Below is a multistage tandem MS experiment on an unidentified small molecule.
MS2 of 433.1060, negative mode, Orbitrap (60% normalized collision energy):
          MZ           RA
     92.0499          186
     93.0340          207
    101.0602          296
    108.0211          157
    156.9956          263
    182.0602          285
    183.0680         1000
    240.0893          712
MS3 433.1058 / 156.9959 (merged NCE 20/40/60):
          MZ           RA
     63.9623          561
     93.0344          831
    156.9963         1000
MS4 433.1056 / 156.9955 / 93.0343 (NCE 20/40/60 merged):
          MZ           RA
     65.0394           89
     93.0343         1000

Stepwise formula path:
C20H21N2O7S-, minus C14H16N2O4 gives C6H5O3S-, minus O2S gives C6H5O-
- What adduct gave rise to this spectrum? [M-H]-
- Which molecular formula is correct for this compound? C20H22N2O7S
- Compound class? Benzene and substituted derivatives / Benzoic acids and derivatives
- Enter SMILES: CC(C)(C)C(=O)Oc1ccc(S(=O)(=O)Nc2ccccc2C(=O)NCC(=O)O)cc1
- What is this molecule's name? Sivelestat
